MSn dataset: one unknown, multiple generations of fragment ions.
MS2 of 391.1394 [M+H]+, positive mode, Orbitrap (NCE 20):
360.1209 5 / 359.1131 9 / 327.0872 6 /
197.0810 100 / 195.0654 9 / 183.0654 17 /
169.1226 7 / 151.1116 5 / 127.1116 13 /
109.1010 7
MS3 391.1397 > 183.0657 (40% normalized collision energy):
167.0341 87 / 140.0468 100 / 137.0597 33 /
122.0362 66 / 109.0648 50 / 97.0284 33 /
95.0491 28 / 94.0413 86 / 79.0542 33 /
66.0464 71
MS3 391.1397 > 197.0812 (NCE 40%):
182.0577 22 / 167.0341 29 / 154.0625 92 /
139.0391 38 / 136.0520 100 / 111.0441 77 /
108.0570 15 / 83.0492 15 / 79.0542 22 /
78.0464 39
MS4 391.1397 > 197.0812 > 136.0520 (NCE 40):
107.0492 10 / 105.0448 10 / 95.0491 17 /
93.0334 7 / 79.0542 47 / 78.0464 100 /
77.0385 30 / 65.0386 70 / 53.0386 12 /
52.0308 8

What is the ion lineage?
C20H23O8+ -(C11H12O4)-> C9H11O4+
C20H23O8+ -(C10H10O4)-> C10H13O4+ -(C2H5O2)-> C8H8O2+
- Assigned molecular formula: C20H22O8
- Identify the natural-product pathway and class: Shikimates and Phenylpropanoids > Lignans
- Give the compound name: Abruquinone b
- Annotated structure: COC1=C(OC)C(=O)C(C2COc3c(cc(OC)c(OC)c3OC)C2)=CC1=O
